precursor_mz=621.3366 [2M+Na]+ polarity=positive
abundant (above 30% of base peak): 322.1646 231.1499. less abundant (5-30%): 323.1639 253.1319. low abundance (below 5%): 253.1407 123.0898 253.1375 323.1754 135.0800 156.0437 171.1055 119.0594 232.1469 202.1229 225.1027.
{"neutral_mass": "299.1746", "formula": "C16H21N5O", "precursor_ion": "C32H42N10NaO2+", "smiles": "NC(=O)c1cccc(CN2CCCCC2Cn2ccnn2)c1", "instrument": "Bruker timsTOF Pro 2", "collision_energy": "60 eV", "ccs": "244.7"}
